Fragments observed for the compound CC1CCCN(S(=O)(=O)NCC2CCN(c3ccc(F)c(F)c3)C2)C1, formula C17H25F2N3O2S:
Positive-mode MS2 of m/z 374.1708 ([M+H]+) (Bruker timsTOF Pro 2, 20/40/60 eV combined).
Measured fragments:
S, over 30%:
100.1127 182.0784 194.0784 275.0672 374.1721
M, 5 to 30%:
140.0312 142.0468 166.0474 179.0547
Collision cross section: 184.9
